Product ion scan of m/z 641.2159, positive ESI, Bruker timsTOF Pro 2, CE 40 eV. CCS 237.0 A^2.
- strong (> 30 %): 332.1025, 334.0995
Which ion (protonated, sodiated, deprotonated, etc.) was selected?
[2M+Na]+
Formula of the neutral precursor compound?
C16H20ClNO3
